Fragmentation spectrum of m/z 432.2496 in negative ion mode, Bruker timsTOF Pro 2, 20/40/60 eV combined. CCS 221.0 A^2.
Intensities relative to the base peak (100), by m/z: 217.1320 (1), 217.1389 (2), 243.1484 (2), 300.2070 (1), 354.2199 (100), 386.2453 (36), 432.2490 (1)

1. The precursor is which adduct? [M+HCOO]-
2. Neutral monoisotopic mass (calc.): 387.2522
3. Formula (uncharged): C22H33N3O3
4. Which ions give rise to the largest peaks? 386.2453 C22H32N3O3-; 354.2199 C21H28N3O2-
5. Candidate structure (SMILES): COCCC(=O)N1CCC(NC(=O)C2CCN(Cc3ccccc3)CC2)CC1
